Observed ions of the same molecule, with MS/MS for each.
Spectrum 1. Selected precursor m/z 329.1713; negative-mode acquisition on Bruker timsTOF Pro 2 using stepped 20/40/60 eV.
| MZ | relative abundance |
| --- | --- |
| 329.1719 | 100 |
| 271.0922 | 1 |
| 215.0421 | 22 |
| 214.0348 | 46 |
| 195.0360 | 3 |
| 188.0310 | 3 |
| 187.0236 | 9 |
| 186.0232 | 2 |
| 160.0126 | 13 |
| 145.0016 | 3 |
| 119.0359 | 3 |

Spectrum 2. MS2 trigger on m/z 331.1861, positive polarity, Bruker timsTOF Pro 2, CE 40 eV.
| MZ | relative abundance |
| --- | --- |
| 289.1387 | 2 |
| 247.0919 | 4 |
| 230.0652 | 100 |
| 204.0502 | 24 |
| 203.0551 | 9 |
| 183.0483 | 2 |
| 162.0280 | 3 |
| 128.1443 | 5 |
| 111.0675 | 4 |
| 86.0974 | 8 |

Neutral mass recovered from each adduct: 330.1786 from 329.1713 as [M-H]-; 330.1788 from 331.1861 as [M+H]+.
Q: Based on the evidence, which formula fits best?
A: C14H21F3N6
Q: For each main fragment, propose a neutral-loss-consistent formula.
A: from the [M-H]- precursor, 214.0348 C7H3F3N5-; 187.0236 C6H2F3N4-
Q: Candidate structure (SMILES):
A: CC(C)N(CCNc1cc(C(F)(F)F)nc2ncnn12)C(C)C
